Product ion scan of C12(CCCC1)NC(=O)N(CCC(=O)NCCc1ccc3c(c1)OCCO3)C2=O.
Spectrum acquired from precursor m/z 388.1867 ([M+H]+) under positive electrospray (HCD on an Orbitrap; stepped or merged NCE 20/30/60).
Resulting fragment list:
LARGE (over 30%) at m/z 163.0752 [C10H11O2+] 209.0922 [C10H13N2O3+] 326.1473.
MEDIUM (5 to 30%) at m/z 55.0176 [C3H3O+] 84.0804 [C5H10N+] 91.0538 [C7H7+] 110.0961 [C7H12N+] 111.0801 139.0863 [C7H11N2O+] 155.0811 [C7H11N2O2+] 155.1066 167.0813 [C8H11N2O2+] 180.1019 [C10H14NO2+] 189.0631 388.1872 [C20H26N3O5+].
SMALL (up to 5%) at m/z 43.0177 [C2H3O+].
